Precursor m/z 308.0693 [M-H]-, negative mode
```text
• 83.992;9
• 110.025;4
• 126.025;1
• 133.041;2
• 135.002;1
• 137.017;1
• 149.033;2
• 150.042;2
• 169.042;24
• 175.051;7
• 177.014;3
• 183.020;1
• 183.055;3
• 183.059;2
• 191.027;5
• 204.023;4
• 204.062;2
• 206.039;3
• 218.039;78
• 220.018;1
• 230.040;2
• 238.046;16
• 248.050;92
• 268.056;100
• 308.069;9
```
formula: C11H14F3N3O2S
precursor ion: C11H13F3N3O2S-
fragments: 268.056 C11H11FN3O2S-, 248.050 C11H10N3O2S-, 238.046 C10H9FN3OS-, 191.027 C9H7N2OS-, 169.042 C7H6FN2O2-, 110.025 C5H4NO2-, 83.992 C3H2NS-
groups: amide, tertiary amine, morpholine, thiazole, trifluoromethyl
smiles: N(Cc1nccs1)C(=O)C1COCCN1CC(F)(F)F
instrument: Bruker timsTOF Pro 2
collision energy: 20 eV
ccs: 162.7
